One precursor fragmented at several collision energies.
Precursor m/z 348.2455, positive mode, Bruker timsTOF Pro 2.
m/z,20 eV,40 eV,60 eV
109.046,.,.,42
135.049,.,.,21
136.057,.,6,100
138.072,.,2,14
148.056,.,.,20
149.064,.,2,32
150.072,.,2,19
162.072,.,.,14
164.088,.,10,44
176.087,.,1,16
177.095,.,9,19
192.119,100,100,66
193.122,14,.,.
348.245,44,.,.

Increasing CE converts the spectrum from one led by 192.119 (C12H15FN+) to one led by 136.057 (C8H7FN+).
Adduct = [M+H]+
Fragments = 192.119 C12H15FN+; 177.095 C11H12FN+; 176.087 C11H11FN+; 164.088 C10H11FN+; 162.072 C10H9FN+; 150.072 C9H9FN+; 149.064 C9H8FN+; 148.056 C9H7FN+
Formula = C20H30FN3O
Smiles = CC(=O)NC1CCC(NC2CCCN(c3ccc(F)cc3C)C2)CC1
